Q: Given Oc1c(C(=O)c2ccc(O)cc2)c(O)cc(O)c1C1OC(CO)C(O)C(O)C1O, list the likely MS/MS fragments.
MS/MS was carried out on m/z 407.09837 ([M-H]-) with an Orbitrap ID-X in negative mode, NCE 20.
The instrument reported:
245.04469 (3), 287.05490 (100), 317.06522 (28), 407.09683 (3)
